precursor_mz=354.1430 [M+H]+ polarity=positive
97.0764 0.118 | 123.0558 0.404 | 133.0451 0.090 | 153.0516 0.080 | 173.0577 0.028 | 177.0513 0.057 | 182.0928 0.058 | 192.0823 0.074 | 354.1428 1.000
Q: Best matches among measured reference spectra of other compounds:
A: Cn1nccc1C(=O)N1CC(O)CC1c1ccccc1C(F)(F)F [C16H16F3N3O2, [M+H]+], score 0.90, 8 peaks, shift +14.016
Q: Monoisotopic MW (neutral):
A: 353.1351
Q: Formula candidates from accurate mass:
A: C17H18F3N3O2 (+1.7 ppm), C11H21ClFN7O3 (-6.0 ppm), C13H23NO10 (+10.0 ppm); 70 CHNOPSFCl formulas within 10 ppm
Q: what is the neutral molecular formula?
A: C17H18F3N3O2
Q: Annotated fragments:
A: 133.0451 C9H6F+, 123.0558 C6H7N2O+, 97.0764 C5H9N2+
Q: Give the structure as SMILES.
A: Cc1cc(C(=O)N2CC(O)CC2c2ccccc2C(F)(F)F)n(C)n1
Q: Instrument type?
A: Bruker timsTOF Pro 2
Q: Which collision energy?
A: 20/40/60 eV combined
Q: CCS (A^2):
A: 170.8
